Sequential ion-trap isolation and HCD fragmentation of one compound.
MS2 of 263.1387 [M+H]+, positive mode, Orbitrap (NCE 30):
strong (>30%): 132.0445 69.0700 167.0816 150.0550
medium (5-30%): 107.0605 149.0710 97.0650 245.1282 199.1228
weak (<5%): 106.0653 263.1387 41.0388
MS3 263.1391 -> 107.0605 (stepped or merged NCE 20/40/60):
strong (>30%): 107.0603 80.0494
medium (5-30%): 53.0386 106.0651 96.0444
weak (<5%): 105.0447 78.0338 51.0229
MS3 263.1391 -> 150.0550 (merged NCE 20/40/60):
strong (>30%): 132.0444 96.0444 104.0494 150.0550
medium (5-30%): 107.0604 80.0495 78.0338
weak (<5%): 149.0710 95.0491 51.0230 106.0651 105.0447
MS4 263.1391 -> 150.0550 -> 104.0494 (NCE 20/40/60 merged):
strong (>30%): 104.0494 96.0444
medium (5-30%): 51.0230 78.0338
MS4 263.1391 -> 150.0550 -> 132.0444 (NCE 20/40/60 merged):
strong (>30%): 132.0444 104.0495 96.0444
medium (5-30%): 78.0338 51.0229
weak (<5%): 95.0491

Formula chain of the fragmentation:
C14H19N2O3+ -(C8H12O3)-> C6H7N2+
C14H19N2O3+ -(C6H11NO)-> C8H8NO2+ -(CH2O2)-> C7H6N+
C14H19N2O3+ -(C6H11NO)-> C8H8NO2+ -(H2O)-> C8H6NO+
1. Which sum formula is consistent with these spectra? C14H18N2O3
2. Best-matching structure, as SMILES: O=C(O)CC(NC(=O)C1CCCC1)c1ccccn1
